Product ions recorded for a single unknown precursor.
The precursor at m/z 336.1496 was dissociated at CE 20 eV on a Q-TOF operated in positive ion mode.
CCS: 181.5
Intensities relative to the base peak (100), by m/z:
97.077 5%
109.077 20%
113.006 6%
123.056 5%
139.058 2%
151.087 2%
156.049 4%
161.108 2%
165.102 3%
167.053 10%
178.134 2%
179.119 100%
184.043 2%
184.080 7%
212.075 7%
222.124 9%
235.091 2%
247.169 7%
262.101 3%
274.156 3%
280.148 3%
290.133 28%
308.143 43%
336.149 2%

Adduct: [M+H]+
Formula: C15H21N5O2S
Smiles: CCc1nnsc1C(=O)NC1CCCOC1c1cnn(CC)c1
